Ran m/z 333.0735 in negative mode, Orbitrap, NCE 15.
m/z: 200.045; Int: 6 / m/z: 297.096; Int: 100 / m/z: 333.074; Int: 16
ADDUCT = [M+Cl]-
NEUTRAL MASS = 298.1041
FORMULA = C13H13F3N4O
FRAGMENTS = 297.096 C13H12F3N4O-
NEUTRAL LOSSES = ClH (hydrogen chloride) to 297.096
SMILES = Cc1cc(C(=O)NC(C)c2ccc(C(F)(F)F)nc2)n[nH]1
